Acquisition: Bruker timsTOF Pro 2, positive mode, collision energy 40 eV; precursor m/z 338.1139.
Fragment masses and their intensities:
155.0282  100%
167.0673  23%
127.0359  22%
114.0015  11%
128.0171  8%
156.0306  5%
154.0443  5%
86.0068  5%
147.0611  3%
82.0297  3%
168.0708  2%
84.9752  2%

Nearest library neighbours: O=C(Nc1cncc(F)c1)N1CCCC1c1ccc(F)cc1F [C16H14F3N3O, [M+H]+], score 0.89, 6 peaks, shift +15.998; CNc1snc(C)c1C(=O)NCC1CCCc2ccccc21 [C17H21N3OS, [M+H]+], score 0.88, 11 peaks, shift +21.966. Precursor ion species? [M+H]+. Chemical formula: C16H17F2N3OS. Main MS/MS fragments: 167.0673 C10H9F2+, 155.0282 C6H7N2OS+, 128.0171 C5H6NOS+, 127.0359 C7H5F2+. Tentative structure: CNc1snc(C)c1C(=O)NC1CC(c2ccc(F)cc2F)C1.
